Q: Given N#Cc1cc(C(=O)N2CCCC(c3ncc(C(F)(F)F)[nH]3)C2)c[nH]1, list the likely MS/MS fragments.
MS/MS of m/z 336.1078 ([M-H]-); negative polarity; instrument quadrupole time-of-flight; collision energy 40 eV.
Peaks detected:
BIG PEAKS (above 30% of base peak): 218.091 [C9H11F3N3-] | MID-SIZE PEAKS (5-30%): 296.097 [C15H11FN5O-] / 240.046 | SMALL PEAKS (below 5%): 316.104 [C15H12F2N5O-] / 198.085 [C9H10F2N3-] / 178.079 [C9H9FN3-] / 116.025 [C6H2N3-]
Ion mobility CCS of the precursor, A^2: 176.8
